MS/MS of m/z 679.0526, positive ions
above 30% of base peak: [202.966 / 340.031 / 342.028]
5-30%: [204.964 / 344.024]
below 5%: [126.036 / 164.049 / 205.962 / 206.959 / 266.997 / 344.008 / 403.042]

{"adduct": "[2M+H]+", "neutral_mass": "339.0241", "formula": "C13H13Cl2F2NO3", "fragments": "340.031 C13H14Cl2F2NO3+", "smiles": "COc1cc(Cl)c(C(=O)N2CCC(O)(C(F)F)C2)cc1Cl", "name": "1-(2,5-dichloro-4-methoxybenzoyl)-3-(difluoromethyl)pyrrolidin-3-ol", "instrument": "Bruker timsTOF Pro 2", "collision_energy": "stepped 20/40/60 eV", "ccs": "243.8"}
